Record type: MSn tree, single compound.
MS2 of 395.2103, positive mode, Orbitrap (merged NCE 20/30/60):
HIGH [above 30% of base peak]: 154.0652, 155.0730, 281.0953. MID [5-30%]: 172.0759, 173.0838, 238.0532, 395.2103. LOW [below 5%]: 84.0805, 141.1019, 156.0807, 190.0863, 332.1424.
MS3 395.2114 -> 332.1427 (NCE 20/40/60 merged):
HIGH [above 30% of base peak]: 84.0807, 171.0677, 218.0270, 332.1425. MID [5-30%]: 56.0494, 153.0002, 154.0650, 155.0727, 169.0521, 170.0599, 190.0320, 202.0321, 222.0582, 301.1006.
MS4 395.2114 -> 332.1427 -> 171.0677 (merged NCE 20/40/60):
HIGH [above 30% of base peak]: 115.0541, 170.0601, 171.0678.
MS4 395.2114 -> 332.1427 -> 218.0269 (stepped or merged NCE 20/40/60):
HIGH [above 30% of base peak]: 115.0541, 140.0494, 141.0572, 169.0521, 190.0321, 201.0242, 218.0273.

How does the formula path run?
C19H31N4O3S+ -(C2H9NO)-> C17H22N3O2S+ -(C6H13N2OS)-> C11H9NO+
C19H31N4O3S+ -(C2H9NO)-> C17H22N3O2S+ -(C6H14N2)-> C11H8NO2S+
- In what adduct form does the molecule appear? [M+H]+
- From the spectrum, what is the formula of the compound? C19H30N4O3S
- What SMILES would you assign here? CNC1CCCN(C(=O)c2cc(S(=O)(=O)N(C)C)ccc2N2CCCC2)C1
